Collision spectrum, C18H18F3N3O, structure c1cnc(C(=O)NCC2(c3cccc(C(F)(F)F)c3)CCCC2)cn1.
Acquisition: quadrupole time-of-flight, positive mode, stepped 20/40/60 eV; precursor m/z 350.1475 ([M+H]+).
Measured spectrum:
+++ (above 30% of base peak) | 159.042 [C8H6F3+]; 330.142 [C18H18F2N3O+]
++ (5-30%) | 79.029 [C4H3N2+]; 81.070 [C6H9+]; 107.024 [C5H3N2O+]; 109.045 [C7H6F+]; 124.051 [C5H6N3O+]; 141.051; 165.052 [C10H7F2+]; 173.058 [C9H8F3+]; 185.058 [C10H8F3+]; 207.099; 227.105 [C13H14F3+]; 290.128 [C18H16N3O+]; 350.148 [C18H19F3N3O+]
+ (below 5%) | 116.063; 133.045; 145.045; 164.044; 187.092 [C13H12F+]
CCS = 175.7
